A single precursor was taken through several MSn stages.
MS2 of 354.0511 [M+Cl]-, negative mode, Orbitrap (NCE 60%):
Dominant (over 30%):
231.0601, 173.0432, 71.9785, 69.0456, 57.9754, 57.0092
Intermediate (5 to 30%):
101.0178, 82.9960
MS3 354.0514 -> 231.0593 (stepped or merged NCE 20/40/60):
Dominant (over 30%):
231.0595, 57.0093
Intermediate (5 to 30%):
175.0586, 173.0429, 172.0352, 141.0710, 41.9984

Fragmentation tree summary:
C15H17ClN3OS2- -(C3H6ClNS)-> C12H11N2OS-
{"formula": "C15H17N3OS2", "smiles": "N(NC(=O)c1csc(C)c1-c1ccccc1)C(=S)NCC", "name": "N-ethyl-2-[(5-methyl-4-phenyl-3-thienyl)carbonyl]hydrazinecarbothioamide"}
